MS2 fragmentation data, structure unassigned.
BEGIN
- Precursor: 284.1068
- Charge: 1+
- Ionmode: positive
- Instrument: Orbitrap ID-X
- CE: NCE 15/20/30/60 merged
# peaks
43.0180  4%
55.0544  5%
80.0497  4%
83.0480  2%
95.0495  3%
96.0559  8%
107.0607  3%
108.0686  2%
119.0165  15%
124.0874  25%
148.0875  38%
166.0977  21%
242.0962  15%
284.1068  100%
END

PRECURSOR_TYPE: [M+H]+
Formula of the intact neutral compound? C12H17N3O3S
Deduced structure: CC(=O)Nc1cc(C2CC2)nn1C1CCS(=O)(=O)C1
